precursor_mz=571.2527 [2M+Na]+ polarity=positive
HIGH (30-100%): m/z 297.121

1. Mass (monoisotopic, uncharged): 274.1317
2. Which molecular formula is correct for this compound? C15H18N2O3
3. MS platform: Bruker timsTOF Pro 2
4. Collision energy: 60 eV
5. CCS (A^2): 236.4
